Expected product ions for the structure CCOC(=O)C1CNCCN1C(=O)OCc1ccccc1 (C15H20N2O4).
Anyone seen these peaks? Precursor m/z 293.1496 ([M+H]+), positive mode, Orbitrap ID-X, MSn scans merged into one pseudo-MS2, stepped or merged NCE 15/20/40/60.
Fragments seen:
mz,intensity
91.054,999
65.038,250
249.160,245
175.123,139
293.150,115
157.097,47
83.060,41
51.023,28
